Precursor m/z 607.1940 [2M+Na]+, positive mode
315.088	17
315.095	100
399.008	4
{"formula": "C12H15F3N2O3", "precursor_ion": "C24H30F6N4NaO6+", "instrument": "Bruker timsTOF Pro 2", "collision_energy": "20 eV", "ccs": "221.2"}
